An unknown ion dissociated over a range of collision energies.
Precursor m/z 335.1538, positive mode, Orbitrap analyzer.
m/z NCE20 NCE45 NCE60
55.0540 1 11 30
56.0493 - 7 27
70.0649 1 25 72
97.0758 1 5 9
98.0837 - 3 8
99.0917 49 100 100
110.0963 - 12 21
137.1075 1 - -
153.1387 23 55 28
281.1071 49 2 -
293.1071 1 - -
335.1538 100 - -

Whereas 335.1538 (C16H23N4O2S+) is the most intense fragment under gentle conditions, 99.0917 (C5H11N2+) prevails under harsh ones.
ADDUCT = [M+H]+
FRAGMENTS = 281.1071 C12H17N4O2S+, 153.1387 C9H17N2+, 110.0963 C7H12N+, 99.0917 C5H11N2+, 70.0649 C4H8N+, 56.0493 C3H6N+, 55.0540 C4H7+
FORMULA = C16H22N4O2S
SMILES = O=S1(=O)N=C(CN2CCN(CC3CC3)CC2)Nc2ccccc21
